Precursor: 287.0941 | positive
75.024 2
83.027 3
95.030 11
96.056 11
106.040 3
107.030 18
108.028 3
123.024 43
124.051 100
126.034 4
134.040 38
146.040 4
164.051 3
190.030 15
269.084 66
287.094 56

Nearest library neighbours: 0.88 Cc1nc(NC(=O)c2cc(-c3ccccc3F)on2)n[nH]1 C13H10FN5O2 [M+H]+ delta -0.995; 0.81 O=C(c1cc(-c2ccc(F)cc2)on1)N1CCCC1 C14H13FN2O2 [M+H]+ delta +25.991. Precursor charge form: [M+H]+. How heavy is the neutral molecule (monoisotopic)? 286.0866. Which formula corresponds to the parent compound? C14H11FN4O2. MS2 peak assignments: 269.084 C14H10FN4O+, 190.030 C10H5FNO2+, 134.040 C8H5FN+, 124.051 C5H6N3O+, 95.030 C6H4F+. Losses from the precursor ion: H2O (water) to 269.084. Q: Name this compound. 5-(2-fluorophenyl)-N-(3-methyl-1H-pyrazol-5-yl)-1,2-oxazole-3-carboxamide. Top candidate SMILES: Cc1cc(NC(=O)c2cc(-c3ccccc3F)on2)[nH]n1. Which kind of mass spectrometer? Bruker timsTOF Pro 2. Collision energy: 20/40/60 eV combined. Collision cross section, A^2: 167.8.
